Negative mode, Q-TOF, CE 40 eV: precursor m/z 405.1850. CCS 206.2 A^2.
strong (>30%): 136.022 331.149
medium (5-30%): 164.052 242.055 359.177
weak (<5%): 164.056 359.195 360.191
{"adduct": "[M+HCOO]-", "candidate_formulas": "C20H28N2O2S (-1.0 ppm), C14H27F3N2O5 (-1.1 ppm), C22H29ClO2 (+3.3 ppm), C13H22F2N8O2 (+9.5 ppm); 58 CHNOPSFCl formulas within 10 ppm", "formula": "C20H28N2O2S", "fragments": "359.177 C20H27N2O2S-, 331.149 C18H23N2O2S-, 136.022 C7H6NS-", "neutral_losses": "CH2O2 (formic acid from the adduct) to 359.177", "rdbe": "8", "groups": "amide, thioether, benzene ring, piperidine", "smiles": "CC(C)(C)C(=O)N1CCC(C(=O)NC2CCSc3ccccc32)CC1"}
